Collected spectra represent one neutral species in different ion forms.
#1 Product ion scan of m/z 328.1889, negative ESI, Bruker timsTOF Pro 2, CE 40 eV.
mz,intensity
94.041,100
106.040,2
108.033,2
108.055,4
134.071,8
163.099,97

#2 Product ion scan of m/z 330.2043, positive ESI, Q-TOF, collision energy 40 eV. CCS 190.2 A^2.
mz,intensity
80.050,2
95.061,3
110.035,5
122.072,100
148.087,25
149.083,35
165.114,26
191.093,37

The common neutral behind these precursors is 329.1962 from 328.1889 as [M-H]-, 329.1970 from 330.2043 as [M+H]+.
1. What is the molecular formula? C16H23N7O
2. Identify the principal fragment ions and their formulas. from the [M-H]- precursor, 163.099 C8H11N4-; 134.071 C7H8N3-; 108.055 C5H6N3-; 94.041 C4H4N3-
3. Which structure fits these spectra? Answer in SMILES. CC(C)(C)n1cc(NC(=O)N2CCN(c3ncccn3)CC2)cn1
